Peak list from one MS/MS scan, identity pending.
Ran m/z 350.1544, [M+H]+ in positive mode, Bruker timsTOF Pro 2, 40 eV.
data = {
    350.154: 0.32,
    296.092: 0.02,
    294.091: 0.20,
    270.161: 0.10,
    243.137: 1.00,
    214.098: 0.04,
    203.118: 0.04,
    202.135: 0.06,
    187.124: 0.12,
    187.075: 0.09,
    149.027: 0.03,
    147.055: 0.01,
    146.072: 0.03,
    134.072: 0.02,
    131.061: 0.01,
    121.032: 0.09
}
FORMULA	C17H23N3O3S
SMILES	CS(=O)(=O)CCCc1nc(-c2ccc(N3CCCCC3)cc2)no1
NAME	1-{4-[5-(3-methanesulfonylpropyl)-1,2,4-oxadiazol-3-yl]phenyl}piperidine
